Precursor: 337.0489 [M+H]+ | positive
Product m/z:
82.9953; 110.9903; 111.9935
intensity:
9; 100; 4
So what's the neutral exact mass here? 336.0402
Formulas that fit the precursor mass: C15H13FN2O2S2 (+4.1 ppm), C9H13ClF4N4OS (-5.5 ppm), C12H11F3N2O4S (+7.3 ppm); 123 CHNOPSFCl formulas within 10 ppm
Formula: C15H13FN2O2S2
Tentative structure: O=C(Nc1ccccc1F)C1CSCN1C(=O)c1ccsc1
Which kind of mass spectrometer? Bruker timsTOF Pro 2
Which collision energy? 60 eV
Collision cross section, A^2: 245.8
